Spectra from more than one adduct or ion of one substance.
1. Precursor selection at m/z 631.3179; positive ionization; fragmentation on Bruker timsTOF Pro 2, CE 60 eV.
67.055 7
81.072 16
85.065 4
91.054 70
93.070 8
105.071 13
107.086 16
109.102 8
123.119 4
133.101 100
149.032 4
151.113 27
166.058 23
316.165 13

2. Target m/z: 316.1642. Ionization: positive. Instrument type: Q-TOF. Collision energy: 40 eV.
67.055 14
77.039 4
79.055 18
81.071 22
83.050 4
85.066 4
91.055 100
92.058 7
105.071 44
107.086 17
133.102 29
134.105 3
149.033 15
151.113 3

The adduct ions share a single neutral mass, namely 315.1553 from 631.3179 as [2M+H]+; 315.1569 from 316.1642 as [M+H]+.
{"formula": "C15H20F3N3O", "fragments": "from the [M+H]+ precursor, 149.033 C5H4F3N2+; 133.102 C10H13+; 83.050 C5H7O+; 81.071 C6H9+; 67.055 C5H7+", "smiles": "O=C(NCc1ncc(C(F)(F)F)[nH]1)C1CC1C1CCCCC1", "name": "2-cyclohexyl-N-{[4-(trifluoromethyl)-1H-imidazol-2-yl]methyl}cyclopropane-1-carboxamide"}
